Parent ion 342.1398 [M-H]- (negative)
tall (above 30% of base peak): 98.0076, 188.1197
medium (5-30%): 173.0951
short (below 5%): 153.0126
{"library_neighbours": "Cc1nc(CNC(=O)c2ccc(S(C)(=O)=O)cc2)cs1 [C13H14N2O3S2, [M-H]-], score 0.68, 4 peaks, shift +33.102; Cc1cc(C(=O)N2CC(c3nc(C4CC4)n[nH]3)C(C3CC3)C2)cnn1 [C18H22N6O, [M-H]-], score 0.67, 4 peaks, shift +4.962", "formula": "C17H21N5OS", "precursor_ion": "C17H20N5OS-", "fragments": "188.1197 C11H14N3-; 98.0076 C4H4NS-", "smiles": "Cc1csc(CNC(=O)c2cc(C(C)C)nc3c2c(C)nn3C)n1", "name": "1,3-dimethyl-N-[(4-methyl-1,3-thiazol-2-yl)methyl]-6-(propan-2-yl)-1H-pyrazolo[3,4-b]pyridine-4-carboxamide", "instrument": "Bruker timsTOF Pro 2", "collision_energy": "40 eV", "ccs": "191.3"}
